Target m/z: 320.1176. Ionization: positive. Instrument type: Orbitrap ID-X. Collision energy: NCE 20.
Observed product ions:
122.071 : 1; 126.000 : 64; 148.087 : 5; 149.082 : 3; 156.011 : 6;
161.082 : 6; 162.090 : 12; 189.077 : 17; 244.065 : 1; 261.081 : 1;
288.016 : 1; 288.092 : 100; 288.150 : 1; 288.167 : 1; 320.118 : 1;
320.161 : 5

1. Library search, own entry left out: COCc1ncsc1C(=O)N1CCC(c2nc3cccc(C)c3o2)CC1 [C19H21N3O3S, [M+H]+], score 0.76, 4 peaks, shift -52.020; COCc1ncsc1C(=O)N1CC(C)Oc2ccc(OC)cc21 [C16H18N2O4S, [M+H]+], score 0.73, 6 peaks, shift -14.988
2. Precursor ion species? [M+H]+
3. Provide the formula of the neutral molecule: C14H17N5O2S
4. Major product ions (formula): 288.092 C13H14N5OS+; 189.077 C9H9N4O+; 162.090 C8H10N4+; 161.082 C8H9N4+; 156.011 C6H6NO2S+; 148.087 C8H10N3+; 126.000 C5H4NOS+
5. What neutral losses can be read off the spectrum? CH4O (methanol) to 288.092
6. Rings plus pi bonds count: 9
7. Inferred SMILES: COCc1ncsc1C(=O)N1CCN(c2cnccn2)CC1
8. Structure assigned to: 2-{4-[4-(methoxymethyl)-1,3-thiazole-5-carbonyl]piperazin-1-yl}pyrazine
